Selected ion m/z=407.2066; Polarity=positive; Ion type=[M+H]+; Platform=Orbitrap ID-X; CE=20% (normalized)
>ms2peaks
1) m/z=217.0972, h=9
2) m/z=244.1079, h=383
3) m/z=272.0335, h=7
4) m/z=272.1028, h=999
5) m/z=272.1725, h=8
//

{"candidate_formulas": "C22H30O7 (+0.4 ppm), C19H31FO8 (-2.4 ppm), C23H26N4O3 (-2.9 ppm), C23H31FO3S (+3.8 ppm); 52 CHNOPSFCl formulas within 5 ppm", "formula": "C23H26N4O3", "fragments": "272.1028 C14H14N3O3+; 244.1079 C13H14N3O2+", "smiles": "CCc1cccc(C)c1NC(=O)Cn1nc(N2CCOCC2)c2ccccc2c1=O", "name": "N-(2-ETHYL-6-METHYLPHENYL)-2-[4-(MORPHOLIN-4-YL)-1-OXO-1,2-DIHYDROPHTHALAZIN-2-YL]ACETAMIDE"}
